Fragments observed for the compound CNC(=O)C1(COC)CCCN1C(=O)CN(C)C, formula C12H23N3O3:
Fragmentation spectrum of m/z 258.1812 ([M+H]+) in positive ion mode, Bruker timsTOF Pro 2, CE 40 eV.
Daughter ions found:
84.0837 9
110.0610 17
114.0922 100
123.0919 17
126.0546 15
140.0706 8
140.0950 18
155.1175 16
168.0911 19
173.1281 10
183.1134 20
185.1265 9
